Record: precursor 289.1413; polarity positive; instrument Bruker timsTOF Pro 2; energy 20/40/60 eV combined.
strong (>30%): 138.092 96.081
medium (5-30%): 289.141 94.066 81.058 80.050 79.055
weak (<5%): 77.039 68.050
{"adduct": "[M+H]+", "neutral_mass": "288.1335", "precursor_ion": "C13H17N6O2+", "formula": "C13H16N6O2", "smiles": "c12ncn(Cc3ncc(C(C)(C)C)o3)c(=O)c1nnn2C"}
